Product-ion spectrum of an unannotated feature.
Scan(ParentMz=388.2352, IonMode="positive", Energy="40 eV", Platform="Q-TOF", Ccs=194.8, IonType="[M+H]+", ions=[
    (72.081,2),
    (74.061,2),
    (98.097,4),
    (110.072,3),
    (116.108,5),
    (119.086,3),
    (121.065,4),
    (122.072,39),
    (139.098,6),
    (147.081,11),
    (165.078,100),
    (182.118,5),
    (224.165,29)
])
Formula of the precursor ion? C20H30N5O3+. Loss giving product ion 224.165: C7H8N4O. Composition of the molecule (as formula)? C20H29N5O3. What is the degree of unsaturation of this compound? 9. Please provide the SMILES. Cc1cccc(OCC(O)CN(C(=O)NCc2nnc3n2CCC3)C(C)C)c1.
